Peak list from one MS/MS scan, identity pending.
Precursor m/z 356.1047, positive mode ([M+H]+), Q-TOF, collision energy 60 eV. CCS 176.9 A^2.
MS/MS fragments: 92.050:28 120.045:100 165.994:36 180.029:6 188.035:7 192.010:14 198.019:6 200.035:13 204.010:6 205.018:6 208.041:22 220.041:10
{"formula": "C16H16F3N3OS", "smiles": "O=C(Cc1ccncc1)N1CCCC(c2nc(C(F)(F)F)cs2)C1"}
